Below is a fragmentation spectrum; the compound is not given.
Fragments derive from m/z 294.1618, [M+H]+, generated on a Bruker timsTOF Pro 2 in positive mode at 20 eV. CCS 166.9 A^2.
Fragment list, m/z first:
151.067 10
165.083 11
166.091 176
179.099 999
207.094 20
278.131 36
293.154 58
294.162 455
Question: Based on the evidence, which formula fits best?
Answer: C15H20FN3O2
Question: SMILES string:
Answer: CN1CCN(CC(=O)N2CCOCC2)c2cc(F)ccc21
